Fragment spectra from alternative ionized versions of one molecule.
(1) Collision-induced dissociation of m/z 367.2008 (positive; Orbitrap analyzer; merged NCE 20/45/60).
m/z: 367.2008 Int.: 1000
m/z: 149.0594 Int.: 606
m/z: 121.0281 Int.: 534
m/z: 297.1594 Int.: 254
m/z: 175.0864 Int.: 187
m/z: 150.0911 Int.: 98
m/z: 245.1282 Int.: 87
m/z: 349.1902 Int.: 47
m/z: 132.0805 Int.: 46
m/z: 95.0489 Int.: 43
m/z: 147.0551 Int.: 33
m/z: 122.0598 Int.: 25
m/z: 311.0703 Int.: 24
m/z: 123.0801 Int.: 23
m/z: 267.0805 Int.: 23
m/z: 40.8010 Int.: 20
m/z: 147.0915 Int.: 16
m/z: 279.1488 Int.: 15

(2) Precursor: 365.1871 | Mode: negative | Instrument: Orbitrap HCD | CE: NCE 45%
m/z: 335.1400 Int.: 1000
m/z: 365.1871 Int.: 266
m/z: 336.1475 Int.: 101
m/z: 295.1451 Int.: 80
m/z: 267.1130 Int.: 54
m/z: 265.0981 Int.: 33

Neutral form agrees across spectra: 366.1935 from 367.2008 as [M+H]+, 366.1944 from 365.1871 as [M-H]-.
Which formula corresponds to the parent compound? C22H26N2O3. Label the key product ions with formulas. from the [M+H]+ precursor, 297.1594 C18H21N2O2+, 245.1282 C14H17N2O2+, 175.0864 C10H11N2O+, 149.0594 C9H9O2+, 121.0281 C7H5O2+. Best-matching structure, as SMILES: CCOc1ccc(C(=O)Nc2ccc3c(c2)N(C(=O)C(C)C)CCC3)cc1.
